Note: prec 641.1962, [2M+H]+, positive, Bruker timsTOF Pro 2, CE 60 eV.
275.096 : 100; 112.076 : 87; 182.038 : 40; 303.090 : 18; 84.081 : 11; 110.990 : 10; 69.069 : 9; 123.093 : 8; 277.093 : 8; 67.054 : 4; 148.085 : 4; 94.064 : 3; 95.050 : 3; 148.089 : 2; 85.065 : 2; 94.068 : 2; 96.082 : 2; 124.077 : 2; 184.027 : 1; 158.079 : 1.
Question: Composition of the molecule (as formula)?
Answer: C14H16N4O3S
Question: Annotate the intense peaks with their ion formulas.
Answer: 275.096 C13H15N4OS+, 182.038 C7H8N3OS+, 112.076 C6H10NO+, 84.081 C5H10N+, 69.069 C5H9+
Question: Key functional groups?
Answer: amide, lactam, thiophene
Question: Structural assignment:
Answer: O=C1CCCCC(C(=O)NCc2noc(-c3cccs3)n2)N1
